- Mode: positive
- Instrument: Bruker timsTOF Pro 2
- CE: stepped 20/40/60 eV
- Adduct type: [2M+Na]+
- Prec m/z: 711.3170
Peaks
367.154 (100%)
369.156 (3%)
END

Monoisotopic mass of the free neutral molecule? 344.1637. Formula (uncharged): C21H20N4O. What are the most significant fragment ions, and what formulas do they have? 367.154 C21H20N4NaO+.
